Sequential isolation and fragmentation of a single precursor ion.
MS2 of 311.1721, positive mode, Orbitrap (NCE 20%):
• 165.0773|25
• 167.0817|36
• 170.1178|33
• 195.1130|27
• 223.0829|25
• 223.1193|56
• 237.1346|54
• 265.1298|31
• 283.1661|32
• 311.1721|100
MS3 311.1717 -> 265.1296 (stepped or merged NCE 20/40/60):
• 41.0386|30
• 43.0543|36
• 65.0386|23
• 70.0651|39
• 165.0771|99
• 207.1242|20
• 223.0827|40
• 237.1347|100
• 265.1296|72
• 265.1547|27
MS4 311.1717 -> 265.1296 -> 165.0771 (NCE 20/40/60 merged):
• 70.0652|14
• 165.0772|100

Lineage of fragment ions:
C14H23N4O4+ -(C2H6O)-> C12H17N4O3+ -(C5H8O2)-> C7H9N4O+
Question: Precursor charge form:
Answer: [M+H]+
Question: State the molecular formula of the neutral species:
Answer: C14H22N4O4
Question: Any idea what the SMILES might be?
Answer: CCCOCC(=O)N1CCCC1c1n[nH]nc1C(=O)OCC
